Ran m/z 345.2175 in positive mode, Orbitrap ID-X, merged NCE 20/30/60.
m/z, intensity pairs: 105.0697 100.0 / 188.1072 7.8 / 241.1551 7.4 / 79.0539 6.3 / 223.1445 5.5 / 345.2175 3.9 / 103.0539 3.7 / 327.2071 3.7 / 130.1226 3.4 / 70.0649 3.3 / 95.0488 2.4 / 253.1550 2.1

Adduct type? [M+H]+
Molecular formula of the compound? C20H28N2O3
SMILES: Cc1ccc(CN2C(=O)CCC2C(=O)N2CCCC2CC(C)O)cc1
